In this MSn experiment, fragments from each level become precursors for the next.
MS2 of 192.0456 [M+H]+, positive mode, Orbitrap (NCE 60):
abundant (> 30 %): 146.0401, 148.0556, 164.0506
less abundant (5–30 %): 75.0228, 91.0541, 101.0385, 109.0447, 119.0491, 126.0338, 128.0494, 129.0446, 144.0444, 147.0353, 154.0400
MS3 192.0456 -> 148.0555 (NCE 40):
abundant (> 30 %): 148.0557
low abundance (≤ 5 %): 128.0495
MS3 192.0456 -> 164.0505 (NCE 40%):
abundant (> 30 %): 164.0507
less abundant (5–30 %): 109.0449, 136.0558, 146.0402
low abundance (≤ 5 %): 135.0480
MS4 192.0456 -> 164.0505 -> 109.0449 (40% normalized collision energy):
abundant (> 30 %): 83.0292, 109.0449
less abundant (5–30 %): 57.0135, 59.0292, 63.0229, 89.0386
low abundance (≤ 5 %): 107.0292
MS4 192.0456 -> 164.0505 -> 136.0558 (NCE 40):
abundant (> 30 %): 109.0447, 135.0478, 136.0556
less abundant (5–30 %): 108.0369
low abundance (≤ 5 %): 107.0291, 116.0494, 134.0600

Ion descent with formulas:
C10H7FNO2+ -(CO2)-> C9H7FN+
C10H7FNO2+ -(CO)-> C9H7FNO+ -(C2HNO)-> C7H6F+
C10H7FNO2+ -(CO)-> C9H7FNO+ -(CO)-> C8H7FN+
Q: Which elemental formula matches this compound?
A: C10H6FNO2
Q: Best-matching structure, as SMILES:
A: O=C(O)c1cnc2ccc(F)cc2c1
Q: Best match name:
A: 6-Fluoroquinoline-3-carboxylic acid
